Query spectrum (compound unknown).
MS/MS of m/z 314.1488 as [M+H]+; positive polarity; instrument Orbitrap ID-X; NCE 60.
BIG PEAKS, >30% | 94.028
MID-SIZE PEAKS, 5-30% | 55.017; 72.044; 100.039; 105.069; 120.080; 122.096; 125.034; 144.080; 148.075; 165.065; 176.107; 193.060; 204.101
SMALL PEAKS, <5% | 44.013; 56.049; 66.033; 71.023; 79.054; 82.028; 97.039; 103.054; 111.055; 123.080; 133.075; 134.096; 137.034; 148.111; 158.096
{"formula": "C17H19N3O3", "smiles": "Cc1ccc(NC(=O)CCC(=O)NN=Cc2ccco2)c(C)c1"}
